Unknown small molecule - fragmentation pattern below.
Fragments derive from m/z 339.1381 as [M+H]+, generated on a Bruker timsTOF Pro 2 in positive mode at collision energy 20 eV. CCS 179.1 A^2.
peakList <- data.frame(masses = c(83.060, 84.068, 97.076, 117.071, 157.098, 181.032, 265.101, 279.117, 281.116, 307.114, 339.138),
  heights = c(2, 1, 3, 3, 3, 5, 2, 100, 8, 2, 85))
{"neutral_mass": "338.1300", "precursor_ion": "C16H23N2O4S+", "fragments": "279.117 C14H19N2O2S+; 181.032 C9H9O2S+; 117.071 C9H9+", "formula": "C16H22N2O4S", "rdbe": "7", "groups": "amide, methoxy, sulfonamide, benzene ring, piperazine", "smiles": "COCC(=O)N1CCN(S(=O)(=O)c2ccc3c(c2)CCC3)CC1", "name": "1-[4-(2,3-dihydro-1H-indene-5-sulfonyl)piperazin-1-yl]-2-methoxyethan-1-one"}
